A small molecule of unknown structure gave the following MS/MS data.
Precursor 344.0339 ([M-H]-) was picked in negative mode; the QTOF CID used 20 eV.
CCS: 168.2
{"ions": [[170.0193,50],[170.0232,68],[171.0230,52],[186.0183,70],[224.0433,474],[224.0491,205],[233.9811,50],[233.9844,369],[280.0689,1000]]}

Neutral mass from [M-H]-: 344.0339 + 1.0073 = 345.0412 Da.
My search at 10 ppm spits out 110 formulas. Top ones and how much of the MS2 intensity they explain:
C11H15F3NO4PS +0.1 ppm, 100%
C10H12ClN7O3S +0.3 ppm, 100%
C12H15ClF3NO3S -0.4 ppm, 100%
C13H10F3N3O3S +4.9 ppm, 100%
Product-ion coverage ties C13H10F3N3O3S with C10H12ClN7O3S; formula assigned as C13H10F3N3O3S (+4.9 ppm, RDBE 9).
My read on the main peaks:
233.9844 C8H3F3NO2S-, loss of C5H6N2O
186.0183 C8H6F2NS-, loss of C5H3FN2O3
170.0232 C8H3F3N-, loss of C5H6N2O3S
Rough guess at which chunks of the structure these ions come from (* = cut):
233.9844 *S(=O)(=O)c1ccc(C#N)c(C(F)(F)F)c1
170.0232 *c1ccc(C#N)c(C(F)(F)F)c1
Name: 4-[(5-ethyl-1,2,4-oxadiazol-3-yl)methanesulfonyl]-2-(trifluoromethyl)benzonitrile; Formula: C13H10F3N3O3S; SMILES: CCc1nc(CS(=O)(=O)c2ccc(C#N)c(C(F)(F)F)c2)no1
